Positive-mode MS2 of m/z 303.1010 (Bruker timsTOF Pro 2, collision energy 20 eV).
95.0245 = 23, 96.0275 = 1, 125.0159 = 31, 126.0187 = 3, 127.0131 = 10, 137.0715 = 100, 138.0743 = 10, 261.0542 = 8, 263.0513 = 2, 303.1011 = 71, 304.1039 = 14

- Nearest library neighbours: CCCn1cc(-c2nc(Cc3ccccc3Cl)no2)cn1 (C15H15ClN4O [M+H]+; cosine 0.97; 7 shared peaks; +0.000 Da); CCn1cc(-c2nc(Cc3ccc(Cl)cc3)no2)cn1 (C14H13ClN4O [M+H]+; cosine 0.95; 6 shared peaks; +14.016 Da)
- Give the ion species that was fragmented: [M+H]+
- So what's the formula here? C15H15ClN4O
- Fragment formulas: 261.0542 C12H10ClN4O+, 125.0159 C7H6Cl+
- Which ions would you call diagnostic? 125.0159 = chlorobenzyl
- In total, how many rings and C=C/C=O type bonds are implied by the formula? 10
- Structure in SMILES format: CC(C)n1cc(-c2nc(Cc3ccccc3Cl)no2)cn1
- Identity: 3-[(2-chlorophenyl)methyl]-5-[1-(propan-2-yl)-1H-pyrazol-4-yl]-1,2,4-oxadiazole
